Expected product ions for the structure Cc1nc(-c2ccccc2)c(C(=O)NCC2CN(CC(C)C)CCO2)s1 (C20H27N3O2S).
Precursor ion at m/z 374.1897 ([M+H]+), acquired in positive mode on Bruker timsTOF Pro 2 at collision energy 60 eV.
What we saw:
89.0388 15
133.0112 100
135.0076 5
161.0061 3
174.0377 5 C10H8NS+
202.0325 11 C11H8NOS+
